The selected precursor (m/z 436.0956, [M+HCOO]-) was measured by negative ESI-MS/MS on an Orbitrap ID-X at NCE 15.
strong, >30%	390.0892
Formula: C18H19Cl2N5O. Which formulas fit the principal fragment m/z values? 390.0892 C18H18Cl2N5O-. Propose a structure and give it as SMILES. C(=O)(c1cc2c(Cl)c(Cl)ccc2[nH]1)N1CCC(c2nncn2CC)CC1.
